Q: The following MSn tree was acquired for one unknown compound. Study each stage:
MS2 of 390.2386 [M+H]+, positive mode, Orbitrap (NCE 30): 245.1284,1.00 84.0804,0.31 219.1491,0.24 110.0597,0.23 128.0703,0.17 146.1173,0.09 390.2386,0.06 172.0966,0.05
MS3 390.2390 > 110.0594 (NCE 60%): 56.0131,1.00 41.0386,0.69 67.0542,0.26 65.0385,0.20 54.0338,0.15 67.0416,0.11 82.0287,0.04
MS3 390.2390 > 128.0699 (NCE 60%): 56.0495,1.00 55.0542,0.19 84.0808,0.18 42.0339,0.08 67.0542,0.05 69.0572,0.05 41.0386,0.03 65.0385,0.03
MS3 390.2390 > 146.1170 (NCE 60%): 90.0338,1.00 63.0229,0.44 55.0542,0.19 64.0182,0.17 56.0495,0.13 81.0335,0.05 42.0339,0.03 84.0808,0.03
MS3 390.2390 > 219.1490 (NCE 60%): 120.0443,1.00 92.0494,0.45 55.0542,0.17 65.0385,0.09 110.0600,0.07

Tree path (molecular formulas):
C21H32N3O4+ -(C15H24N2O3)-> C6H8NO+
C21H32N3O4+ -(C15H22N2O2)-> C6H10NO2+
C21H32N3O4+ -(C14H16N2O2)-> C7H16NO2+
C21H32N3O4+ -(C8H13NO3)-> C13H19N2O+
{"formula": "C21H31N3O4", "smiles": "O=C(Nc1ccc(C(=O)N2CCCCCC2)cc1)N1CCC(OCCO)CC1"}
